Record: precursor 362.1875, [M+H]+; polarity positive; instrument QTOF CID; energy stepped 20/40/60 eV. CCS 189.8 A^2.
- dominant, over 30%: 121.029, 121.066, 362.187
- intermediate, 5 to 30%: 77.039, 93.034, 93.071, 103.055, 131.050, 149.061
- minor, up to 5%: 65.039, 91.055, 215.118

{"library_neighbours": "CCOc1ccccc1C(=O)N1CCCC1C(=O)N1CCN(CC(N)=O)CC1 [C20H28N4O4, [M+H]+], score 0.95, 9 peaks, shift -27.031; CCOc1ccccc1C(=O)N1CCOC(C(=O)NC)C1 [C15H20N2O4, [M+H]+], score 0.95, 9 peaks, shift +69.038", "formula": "C22H23N3O2", "fragments": "149.061 C9H9O2+; 131.050 C9H7O+; 121.066 C8H9O+; 121.029 C7H5O2+; 103.055 C8H7+; 93.071 C7H9+; 93.034 C6H5O+; 77.039 C6H5+", "smiles": "CCOc1ccccc1C(=O)Nc1c(C)c(C2CC2)nn1-c1ccccc1", "name": "N-(3-cyclopropyl-4-methyl-1-phenyl-1H-pyrazol-5-yl)-2-ethoxybenzamide"}
